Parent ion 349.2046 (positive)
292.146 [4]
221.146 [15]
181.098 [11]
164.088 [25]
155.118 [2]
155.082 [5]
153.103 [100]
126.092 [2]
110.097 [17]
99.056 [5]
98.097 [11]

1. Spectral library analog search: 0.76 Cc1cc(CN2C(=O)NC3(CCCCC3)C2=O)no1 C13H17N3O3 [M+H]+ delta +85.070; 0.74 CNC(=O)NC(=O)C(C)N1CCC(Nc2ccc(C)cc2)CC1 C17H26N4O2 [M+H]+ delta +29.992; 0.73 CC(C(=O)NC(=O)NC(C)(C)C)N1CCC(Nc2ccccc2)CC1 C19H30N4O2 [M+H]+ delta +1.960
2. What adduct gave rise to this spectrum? [M+H]+
3. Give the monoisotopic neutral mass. 348.1962
4. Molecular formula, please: C18H25FN4O2
5. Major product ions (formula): 164.088 C10H11FN+; 153.103 C8H13N2O+; 110.097 C7H12N+
6. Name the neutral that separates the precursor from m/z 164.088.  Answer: C8H15N3O2
7. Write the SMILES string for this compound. N(c1ccc(F)cc1)C1CCN(C(C)C(=O)NC(=O)NC2CC2)CC1
8. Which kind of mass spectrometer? Bruker timsTOF Pro 2
9. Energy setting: 40 eV
10. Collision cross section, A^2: 189.4
